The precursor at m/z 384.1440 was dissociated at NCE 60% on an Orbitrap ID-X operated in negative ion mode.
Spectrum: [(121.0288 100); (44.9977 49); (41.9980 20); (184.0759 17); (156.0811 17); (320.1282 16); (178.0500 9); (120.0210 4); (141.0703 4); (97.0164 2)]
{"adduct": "[M+HCOO]-", "neutral_mass": "339.1471", "precursor_ion": "C21H22NO6-", "fragments": "184.0759 C12H10NO-; 156.0811 C11H10N-; 121.0288 C7H5O2-; 44.9977 CHO2-; 41.9980 CNO-", "diagnostic_ions": "41.9980 = cyanate", "formula": "C20H21NO4", "rdbe": "11", "groups": "ester, amide, alcohol, methoxy, benzene ring", "smiles": "COC(=O)c1ccc(C(=O)NCC2(O)CCc3ccccc3C2)cc1"}
